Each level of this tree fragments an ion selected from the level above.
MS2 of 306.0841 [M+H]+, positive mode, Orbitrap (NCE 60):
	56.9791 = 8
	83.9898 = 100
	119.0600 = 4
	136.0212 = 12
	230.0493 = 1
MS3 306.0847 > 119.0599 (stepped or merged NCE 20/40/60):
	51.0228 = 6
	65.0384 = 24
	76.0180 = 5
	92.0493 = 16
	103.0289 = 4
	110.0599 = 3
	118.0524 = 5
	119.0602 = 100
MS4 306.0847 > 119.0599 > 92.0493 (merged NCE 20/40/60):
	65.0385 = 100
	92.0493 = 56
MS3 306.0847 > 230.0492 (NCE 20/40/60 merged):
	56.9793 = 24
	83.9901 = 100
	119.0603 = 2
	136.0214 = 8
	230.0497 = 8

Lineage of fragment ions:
C13H16N5S2+ -(C3H8S)-> C10H8N5S+
FORMULA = C13H15N5S2
SMILES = n12nc(-c3ccc(C)nc3)sc1nnc2CSCCC
